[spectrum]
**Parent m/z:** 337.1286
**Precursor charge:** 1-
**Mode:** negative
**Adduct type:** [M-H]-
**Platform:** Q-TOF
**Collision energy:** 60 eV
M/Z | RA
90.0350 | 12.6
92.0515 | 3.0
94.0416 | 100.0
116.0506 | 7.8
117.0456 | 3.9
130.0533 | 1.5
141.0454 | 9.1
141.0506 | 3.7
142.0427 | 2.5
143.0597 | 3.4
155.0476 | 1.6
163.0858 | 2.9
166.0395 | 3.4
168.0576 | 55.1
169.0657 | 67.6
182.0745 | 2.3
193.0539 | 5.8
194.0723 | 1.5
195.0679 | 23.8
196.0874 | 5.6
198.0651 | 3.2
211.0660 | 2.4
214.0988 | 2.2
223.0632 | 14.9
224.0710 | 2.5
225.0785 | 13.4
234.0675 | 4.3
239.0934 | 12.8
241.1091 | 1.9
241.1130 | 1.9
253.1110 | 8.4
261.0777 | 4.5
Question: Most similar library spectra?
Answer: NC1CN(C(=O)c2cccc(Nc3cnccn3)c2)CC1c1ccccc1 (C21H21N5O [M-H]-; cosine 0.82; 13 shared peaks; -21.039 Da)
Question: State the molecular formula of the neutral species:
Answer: C16H17F3N4O
Question: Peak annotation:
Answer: 239.0934 C13H11N4O-, 225.0785 C12H9N4O-, 223.0632 C12H7N4O-, 195.0679 C11H7N4-, 94.0416 C4H4N3-
Question: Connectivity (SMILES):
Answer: CCN(CCC(F)(F)F)C(=O)c1cccc(Nc2cnccn2)c1
Question: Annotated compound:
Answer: N-ethyl-3-[(pyrazin-2-yl)amino]-N-(3,3,3-trifluoropropyl)benzamide
